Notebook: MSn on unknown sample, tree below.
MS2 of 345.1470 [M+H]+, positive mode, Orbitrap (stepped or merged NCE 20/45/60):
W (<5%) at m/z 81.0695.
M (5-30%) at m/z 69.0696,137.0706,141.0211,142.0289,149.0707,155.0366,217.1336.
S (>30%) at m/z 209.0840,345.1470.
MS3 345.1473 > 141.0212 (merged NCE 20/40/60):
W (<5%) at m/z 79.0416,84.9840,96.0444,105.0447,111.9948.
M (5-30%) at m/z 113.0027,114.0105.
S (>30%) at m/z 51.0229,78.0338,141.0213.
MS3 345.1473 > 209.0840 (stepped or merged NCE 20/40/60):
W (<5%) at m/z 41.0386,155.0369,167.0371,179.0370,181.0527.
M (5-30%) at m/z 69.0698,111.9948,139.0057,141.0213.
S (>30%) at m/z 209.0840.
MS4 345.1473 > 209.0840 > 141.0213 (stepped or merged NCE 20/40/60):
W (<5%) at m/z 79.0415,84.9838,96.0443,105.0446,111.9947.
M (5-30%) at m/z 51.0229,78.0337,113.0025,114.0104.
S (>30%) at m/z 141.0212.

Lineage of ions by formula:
C18H22ClN4O+ -(C12H16N2O)-> C6H6ClN2+
C18H22ClN4O+ -(C7H8N2O)-> C11H14ClN2+ -(C5H8)-> C6H6ClN2+
State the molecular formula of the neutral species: C18H21ClN4O. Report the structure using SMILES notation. O=c1ccc(C2CC2)nn1CC1CCN(c2ccncc2Cl)CC1.
